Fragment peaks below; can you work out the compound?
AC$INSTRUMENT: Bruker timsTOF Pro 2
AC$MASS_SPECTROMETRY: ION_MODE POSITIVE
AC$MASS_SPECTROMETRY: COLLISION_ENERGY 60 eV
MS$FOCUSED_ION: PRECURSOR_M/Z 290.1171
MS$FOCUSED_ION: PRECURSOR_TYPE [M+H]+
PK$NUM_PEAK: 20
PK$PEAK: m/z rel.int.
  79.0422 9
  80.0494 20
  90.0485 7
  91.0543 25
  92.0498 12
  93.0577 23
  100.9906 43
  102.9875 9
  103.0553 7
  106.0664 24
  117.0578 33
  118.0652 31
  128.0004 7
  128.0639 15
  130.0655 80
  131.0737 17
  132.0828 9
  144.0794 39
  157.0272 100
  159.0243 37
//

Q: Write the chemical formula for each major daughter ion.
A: 157.0272 C5H6ClN4+; 130.0655 C9H8N+; 118.0652 C8H8N+; 117.0578 C8H7N+; 91.0543 C7H7+
Q: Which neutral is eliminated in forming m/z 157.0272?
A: C9H11N
Q: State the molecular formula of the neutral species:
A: C14H16ClN5
Q: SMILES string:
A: Nc1ncnc(N2CCC(Cc3ccncc3)C2)c1Cl
